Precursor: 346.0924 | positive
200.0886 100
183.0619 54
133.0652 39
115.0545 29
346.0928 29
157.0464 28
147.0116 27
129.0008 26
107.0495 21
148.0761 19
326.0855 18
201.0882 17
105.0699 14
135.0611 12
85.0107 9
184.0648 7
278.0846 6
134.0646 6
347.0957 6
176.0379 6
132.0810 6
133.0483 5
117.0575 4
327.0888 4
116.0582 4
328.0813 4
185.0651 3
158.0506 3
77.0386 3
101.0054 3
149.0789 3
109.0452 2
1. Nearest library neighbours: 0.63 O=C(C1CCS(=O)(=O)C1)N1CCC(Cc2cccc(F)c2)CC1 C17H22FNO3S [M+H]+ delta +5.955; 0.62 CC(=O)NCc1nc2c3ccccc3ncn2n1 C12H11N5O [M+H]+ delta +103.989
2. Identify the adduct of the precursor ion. [M+H]+
3. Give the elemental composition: C15H17F2NO4S
4. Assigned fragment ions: 200.0886 C10H12F2NO+; 183.0619 C10H9F2O+; 157.0464 C8H7F2O+; 133.0652 C9H9O+; 115.0545 C9H7+
5. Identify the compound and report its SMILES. O=C(NC1CC1c1ccc(OC(F)F)cc1)C1CCS(=O)(=O)C1
6. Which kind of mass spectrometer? Bruker timsTOF Pro 2
7. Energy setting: stepped 20/40/60 eV
8. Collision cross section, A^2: 179.6
